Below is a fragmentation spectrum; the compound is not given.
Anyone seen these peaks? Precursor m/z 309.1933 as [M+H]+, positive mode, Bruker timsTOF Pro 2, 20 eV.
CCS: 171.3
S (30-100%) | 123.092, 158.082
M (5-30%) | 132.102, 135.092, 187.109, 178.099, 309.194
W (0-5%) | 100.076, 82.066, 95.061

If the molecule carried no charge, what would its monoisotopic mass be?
308.1848
What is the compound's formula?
C15H24N4O3
Assigned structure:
COC1CC(CO)N(C(=O)NCc2c(C3CC3)cnn2C)C1
